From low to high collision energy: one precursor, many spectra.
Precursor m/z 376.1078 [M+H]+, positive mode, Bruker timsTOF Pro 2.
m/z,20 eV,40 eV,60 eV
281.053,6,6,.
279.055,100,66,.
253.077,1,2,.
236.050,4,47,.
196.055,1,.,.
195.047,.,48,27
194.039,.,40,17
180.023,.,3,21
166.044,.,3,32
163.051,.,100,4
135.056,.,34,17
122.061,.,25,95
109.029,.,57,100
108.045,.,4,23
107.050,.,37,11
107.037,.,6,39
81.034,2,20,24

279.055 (C11H11N4O3S+) rules the low-energy spectrum, and 109.029 (C6H5O2+) rules the high-energy one.
{"fragments": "279.055 C11H11N4O3S+, 236.050 C10H10N3O2S+, 194.039 C8H8N3OS+, 180.023 C7H6N3OS+, 166.044 C7H8N3S+, 163.051 C8H7N2O2+, 135.056 C7H7N2O+, 109.029 C6H5O2+", "formula": "C16H17N5O4S", "smiles": "Cc1occc1-c1nnc(SCC(=O)NC(=O)NCc2ccco2)n1C"}
